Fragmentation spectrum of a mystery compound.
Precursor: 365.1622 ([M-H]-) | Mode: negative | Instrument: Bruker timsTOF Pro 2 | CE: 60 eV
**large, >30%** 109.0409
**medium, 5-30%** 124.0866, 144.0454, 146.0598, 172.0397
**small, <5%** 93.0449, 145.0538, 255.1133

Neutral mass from [M-H]-: 365.1622 + 1.0073 = 366.1695 Da.
65 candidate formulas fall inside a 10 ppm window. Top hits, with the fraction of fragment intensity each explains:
C20H22N4O3 +0.8 ppm, 100%
C13H22N10OS -1.1 ppm, 100%
C17H23FN4O4 -2.3 ppm, 100%
C18H19FN8 -6.0 ppm, 100%
Explained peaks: C20H22N4O3 ties C18H19FN8. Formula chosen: C20H22N4O3 (+0.8 ppm, RDBE 12).
Identify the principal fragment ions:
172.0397 C10H6NO2-, loss of C10H15N3O
146.0598 C9H8NO-, loss of C11H13N3O2
144.0454 C9H6NO-, loss of C11H15N3O2
124.0866 C6H10N3-, loss of C14H11NO3
109.0409 C5H5N2O-, loss of C15H16N2O2
Bond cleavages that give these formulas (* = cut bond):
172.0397 *C(=O)Cc1ccc2c(c1)NC(=O)C2
146.0598 *Cc1ccc2c(c1)NC(=O)C2
144.0454 *Cc1ccc2c(c1)NC(=O)C2
109.0409 *c1noc(C2CC2)n1
Hence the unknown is O=C1Cc2ccc(CC(=O)N3CCCC(c4noc(C5CC5)n4)C3)cc2N1, corresponding to C20H22N4O3.
